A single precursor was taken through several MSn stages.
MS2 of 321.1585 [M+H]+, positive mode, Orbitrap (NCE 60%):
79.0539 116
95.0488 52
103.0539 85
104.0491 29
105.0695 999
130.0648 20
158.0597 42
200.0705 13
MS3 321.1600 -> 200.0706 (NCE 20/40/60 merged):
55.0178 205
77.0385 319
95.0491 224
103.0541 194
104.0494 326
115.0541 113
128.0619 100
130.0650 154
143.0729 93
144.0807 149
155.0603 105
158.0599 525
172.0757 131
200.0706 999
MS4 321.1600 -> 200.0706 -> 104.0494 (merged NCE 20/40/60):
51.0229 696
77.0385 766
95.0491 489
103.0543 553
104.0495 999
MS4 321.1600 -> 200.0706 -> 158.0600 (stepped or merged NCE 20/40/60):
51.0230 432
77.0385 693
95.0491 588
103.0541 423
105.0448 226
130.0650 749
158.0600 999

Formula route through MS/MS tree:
C20H21N2O2+ -(C8H11N)-> C12H10NO2+ -(C5H4O2)-> C7H6N+
C20H21N2O2+ -(C8H11N)-> C12H10NO2+ -(C2H2O)-> C10H8NO+
Question: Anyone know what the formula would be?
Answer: C20H20N2O2
Question: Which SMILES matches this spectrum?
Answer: c1cccc(-c2nocc2CCC(=O)NCc2ccccc2C)c1
Question: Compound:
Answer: N-[(2-METHYLPHENYL)METHYL]-3-(3-PHENYL-1,2-OXAZOL-4-YL)PROPANAMIDE
